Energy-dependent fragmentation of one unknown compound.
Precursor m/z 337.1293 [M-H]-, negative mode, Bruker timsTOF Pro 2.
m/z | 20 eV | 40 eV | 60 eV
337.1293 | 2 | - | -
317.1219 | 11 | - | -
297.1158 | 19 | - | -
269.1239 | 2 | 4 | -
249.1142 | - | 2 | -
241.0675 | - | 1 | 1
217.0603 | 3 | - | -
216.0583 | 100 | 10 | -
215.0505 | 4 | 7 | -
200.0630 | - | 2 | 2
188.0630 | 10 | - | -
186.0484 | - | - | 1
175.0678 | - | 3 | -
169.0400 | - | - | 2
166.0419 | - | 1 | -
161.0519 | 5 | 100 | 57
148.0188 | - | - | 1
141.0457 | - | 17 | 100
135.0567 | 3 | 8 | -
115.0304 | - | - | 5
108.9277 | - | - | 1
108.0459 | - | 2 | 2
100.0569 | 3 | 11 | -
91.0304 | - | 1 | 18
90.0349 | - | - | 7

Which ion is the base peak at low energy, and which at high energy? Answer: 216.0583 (C11H7FN3O-) and 141.0457 (C9H5N2-), respectively.
Question: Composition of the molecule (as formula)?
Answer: C16H17F3N4O
Question: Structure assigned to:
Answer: (2S)-2-(difluoromethyl)-N-{[3-fluoro-4-(1H-imidazol-1-yl)phenyl]methyl}pyrrolidine-1-carboxamide
Question: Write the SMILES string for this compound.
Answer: O=C(NCc1ccc(-n2ccnc2)c(F)c1)N1CCCC1C(F)F
